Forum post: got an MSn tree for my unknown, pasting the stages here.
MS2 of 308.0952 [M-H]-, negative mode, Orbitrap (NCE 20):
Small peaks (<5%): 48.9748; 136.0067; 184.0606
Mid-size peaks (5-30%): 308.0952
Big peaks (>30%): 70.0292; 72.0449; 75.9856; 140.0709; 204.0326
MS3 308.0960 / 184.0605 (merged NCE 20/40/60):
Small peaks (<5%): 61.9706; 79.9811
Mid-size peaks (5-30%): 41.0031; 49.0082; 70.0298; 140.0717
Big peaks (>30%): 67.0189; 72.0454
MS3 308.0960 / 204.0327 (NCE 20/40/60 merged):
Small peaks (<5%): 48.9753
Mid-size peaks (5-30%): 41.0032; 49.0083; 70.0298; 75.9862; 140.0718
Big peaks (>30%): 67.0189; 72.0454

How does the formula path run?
C15H18NO4S-, minus C8H8 gives C7H10NO4S-
Q: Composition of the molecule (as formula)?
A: C15H19NO4S
Q: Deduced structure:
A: CC(O)(CNS(=O)(=O)CCc1ccccc1)c1ccco1
